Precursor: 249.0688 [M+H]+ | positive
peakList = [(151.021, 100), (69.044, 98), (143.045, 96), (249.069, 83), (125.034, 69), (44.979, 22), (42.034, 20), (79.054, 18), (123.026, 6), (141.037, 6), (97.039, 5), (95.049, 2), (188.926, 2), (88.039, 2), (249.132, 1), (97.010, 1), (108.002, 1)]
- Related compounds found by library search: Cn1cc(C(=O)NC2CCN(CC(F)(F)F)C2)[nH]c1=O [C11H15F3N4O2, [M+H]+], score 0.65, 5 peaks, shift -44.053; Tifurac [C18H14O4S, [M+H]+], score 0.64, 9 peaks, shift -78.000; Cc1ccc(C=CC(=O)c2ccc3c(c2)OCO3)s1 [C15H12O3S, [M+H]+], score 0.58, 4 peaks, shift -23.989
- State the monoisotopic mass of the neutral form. 248.0619
- Molecular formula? C12H12N2O2S
- Seeing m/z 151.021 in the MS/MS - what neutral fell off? C4H6N2O
- Note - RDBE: 8
- Molecular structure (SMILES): CSc1ccc(C(=O)c2[nH]c(=O)[nH]c2C)cc1
- Substance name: Enoximone
- Which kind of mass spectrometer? Orbitrap ID-X
- CE: NCE 20/30/60 merged
